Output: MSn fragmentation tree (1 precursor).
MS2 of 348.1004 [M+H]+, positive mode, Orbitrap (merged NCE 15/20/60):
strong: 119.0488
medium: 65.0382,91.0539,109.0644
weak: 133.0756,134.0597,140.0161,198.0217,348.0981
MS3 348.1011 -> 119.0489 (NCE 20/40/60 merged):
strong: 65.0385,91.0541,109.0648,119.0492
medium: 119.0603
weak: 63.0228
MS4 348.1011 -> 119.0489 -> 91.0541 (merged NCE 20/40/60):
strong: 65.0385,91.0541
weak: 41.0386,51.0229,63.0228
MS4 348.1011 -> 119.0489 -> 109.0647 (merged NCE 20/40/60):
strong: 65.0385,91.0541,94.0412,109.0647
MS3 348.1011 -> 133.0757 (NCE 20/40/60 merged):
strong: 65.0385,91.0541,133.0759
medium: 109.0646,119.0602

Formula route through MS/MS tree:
C16H18N3O4S+ -(C8H11N3O3S)-> C8H7O+ -(CO)-> C7H7+
C16H18N3O4S+ -(C8H9NO4S)-> C8H9N2+
- Elemental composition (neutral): C16H17N3O4S
- Give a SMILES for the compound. CC(=O)Nc1ccc(S(=O)(=O)NNC(=O)c2cccc(C)c2)cc1
